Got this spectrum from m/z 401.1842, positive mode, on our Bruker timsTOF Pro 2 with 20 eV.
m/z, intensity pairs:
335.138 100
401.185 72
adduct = [M+Na]+
formula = C23H26N2O3
smiles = CC(C)c1ccc2c(c1)CCCN2C(=O)CN1C(=O)C2C3C=CC(C3)C2C1=O
